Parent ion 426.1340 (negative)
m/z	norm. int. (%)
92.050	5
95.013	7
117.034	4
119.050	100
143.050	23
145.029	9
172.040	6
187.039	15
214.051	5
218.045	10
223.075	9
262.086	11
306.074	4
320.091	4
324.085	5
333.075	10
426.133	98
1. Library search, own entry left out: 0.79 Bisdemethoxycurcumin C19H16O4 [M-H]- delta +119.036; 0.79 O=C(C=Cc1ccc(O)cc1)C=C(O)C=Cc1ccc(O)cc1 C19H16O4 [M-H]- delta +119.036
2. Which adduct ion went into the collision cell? [M-H]-
3. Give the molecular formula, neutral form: C26H21NO5
4. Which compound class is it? Phenylpropanoids and polyketides > Diarylheptanoids > Linear diarylheptanoids
5. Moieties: amide; ketone; phenol; benzene ring
6. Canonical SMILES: O=C(C=Cc1ccc(O)cc1)C(C(=O)C=Cc1ccc(O)cc1)C(=O)Nc1ccccc1
7. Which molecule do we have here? CMC2.24
8. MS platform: Orbitrap ID-X
9. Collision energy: stepped or merged NCE 20/45/60
